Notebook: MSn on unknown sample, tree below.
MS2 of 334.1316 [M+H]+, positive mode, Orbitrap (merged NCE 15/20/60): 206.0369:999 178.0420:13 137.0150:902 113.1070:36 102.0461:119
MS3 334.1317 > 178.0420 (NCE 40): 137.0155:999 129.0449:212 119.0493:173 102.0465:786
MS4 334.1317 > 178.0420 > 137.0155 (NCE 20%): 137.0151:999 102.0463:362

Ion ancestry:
C17H21ClN3O2+ -(C7H12N2O2)-> C10H9ClN+ -(C2H3N)-> C8H6Cl+
formula	C17H20ClN3O2
smiles	C1(=O)CN(Cc2nc(C)c(-c3ccc(Cl)cc3)o2)CC(C)N1C
